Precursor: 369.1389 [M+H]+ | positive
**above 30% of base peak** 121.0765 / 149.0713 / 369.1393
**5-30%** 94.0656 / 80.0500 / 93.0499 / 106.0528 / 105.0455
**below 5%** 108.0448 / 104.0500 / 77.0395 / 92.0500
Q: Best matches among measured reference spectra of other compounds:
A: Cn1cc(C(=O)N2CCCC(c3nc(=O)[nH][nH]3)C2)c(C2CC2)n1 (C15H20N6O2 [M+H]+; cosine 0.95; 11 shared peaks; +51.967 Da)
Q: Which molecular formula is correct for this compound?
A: C19H20N4O2S
Q: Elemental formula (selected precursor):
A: C19H21N4O2S+
Q: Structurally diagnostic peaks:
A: 77.0395 = phenyl
Q: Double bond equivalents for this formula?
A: 12
Q: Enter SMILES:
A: CCOc1ccccc1-c1csc(NC(=O)c2cn(C)nc2C2CC2)n1
Q: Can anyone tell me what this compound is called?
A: 3-cyclopropyl-N-[4-(2-ethoxyphenyl)-1,3-thiazol-2-yl]-1-methyl-1H-pyrazole-4-carboxamide
Q: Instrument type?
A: Bruker timsTOF Pro 2
Q: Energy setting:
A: 20/40/60 eV combined
Q: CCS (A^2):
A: 188.5
